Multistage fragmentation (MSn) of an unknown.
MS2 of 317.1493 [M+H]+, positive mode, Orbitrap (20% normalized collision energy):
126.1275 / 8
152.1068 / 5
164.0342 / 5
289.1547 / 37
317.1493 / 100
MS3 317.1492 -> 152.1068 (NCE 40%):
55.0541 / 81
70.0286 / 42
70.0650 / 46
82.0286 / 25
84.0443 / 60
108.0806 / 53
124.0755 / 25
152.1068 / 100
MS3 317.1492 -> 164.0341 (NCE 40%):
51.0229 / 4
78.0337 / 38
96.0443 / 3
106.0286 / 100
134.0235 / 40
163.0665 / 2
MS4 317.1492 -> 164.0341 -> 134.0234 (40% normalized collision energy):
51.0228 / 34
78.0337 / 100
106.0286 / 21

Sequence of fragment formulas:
C17H21N2O4+ -(C8H7NO3)-> C9H14NO+
C17H21N2O4+ -(C9H15NO)-> C8H6NO3+ -(CH2O)-> C7H4NO2+
Question: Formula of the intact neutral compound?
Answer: C17H20N2O4
Question: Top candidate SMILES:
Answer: CC1CCN(C2CC(=O)N(c3ccc4c(c3)OCO4)C2=O)CC1
